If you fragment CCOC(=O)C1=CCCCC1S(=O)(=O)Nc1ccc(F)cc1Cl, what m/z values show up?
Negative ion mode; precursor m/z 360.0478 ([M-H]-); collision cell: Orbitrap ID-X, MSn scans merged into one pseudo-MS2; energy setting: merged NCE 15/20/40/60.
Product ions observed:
88.0192:46[C6H2N-] 108.0255:97[C6H3FN-] 144.0020:999[C6H4ClFN-] 207.9629:96
